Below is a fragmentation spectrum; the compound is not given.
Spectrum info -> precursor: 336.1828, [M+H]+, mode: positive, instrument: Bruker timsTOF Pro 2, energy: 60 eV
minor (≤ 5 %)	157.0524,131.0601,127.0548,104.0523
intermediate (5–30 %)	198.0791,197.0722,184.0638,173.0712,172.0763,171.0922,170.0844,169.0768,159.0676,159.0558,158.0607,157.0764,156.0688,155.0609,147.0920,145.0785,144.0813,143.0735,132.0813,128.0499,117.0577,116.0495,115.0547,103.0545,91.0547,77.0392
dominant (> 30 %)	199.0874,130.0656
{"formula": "C19H21N5O", "smiles": "c1cc(C2CCCN2C(=O)c2cnn(-c3cccc(C)c3)c2C)[nH]n1"}
